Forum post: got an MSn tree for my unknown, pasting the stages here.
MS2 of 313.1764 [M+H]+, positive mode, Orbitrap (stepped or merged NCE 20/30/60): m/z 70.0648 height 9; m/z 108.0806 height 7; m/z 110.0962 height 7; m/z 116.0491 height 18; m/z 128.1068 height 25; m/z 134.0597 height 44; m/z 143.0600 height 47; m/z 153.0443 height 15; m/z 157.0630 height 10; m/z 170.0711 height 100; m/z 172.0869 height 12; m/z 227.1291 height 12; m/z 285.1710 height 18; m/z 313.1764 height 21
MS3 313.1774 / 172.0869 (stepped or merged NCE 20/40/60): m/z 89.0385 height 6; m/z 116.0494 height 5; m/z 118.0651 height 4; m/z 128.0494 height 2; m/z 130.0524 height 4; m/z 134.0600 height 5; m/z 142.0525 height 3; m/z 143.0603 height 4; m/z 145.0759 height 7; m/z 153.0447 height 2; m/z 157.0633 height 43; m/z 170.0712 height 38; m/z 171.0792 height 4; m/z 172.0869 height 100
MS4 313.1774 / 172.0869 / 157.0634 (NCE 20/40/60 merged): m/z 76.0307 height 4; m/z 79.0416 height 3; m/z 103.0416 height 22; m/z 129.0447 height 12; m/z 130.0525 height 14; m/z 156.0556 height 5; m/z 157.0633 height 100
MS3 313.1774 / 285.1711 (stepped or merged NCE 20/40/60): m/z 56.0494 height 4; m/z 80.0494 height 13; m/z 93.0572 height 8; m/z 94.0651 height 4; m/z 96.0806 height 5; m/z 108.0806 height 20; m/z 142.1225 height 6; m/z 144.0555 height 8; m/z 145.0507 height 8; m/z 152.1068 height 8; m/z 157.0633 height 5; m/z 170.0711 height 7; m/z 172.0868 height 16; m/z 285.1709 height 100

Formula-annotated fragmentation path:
C16H21N6O+, minus N2 gives C16H21N4O+
Candidate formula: C16H20N6O
Putative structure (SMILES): CC1CN(Cc2cn(-c3ccc4nc[nH]c4c3)nn2)CC(C)O1
